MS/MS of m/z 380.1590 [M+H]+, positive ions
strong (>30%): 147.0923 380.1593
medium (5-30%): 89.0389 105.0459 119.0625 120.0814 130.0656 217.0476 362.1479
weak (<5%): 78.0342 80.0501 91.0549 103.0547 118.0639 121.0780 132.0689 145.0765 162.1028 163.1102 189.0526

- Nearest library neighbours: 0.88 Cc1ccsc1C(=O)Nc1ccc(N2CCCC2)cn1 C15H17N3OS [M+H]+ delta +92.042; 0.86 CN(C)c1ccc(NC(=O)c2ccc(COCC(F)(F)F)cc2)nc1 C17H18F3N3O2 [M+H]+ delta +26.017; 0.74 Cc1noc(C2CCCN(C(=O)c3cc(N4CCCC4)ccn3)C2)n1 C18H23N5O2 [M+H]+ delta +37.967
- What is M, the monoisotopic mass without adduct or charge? 379.1508
- Empirical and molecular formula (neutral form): C19H20F3N3O2
- Interpreted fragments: 362.1479 C19H19F3N3O+; 217.0476 C10H8F3O2+; 89.0389 C7H5+
- Which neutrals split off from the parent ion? H2O (water) to 362.1479
- Ring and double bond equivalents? 10
- functional_groups: amide, benzene ring, pyridine, pyrrolidine, trifluoromethyl
- 2D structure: O=C(Nc1ccc(N2CCCC2)cn1)c1ccc(COCC(F)(F)F)cc1
- Instrument: Bruker timsTOF Pro 2
- Collision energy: stepped 20/40/60 eV
- CCS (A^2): 197.2
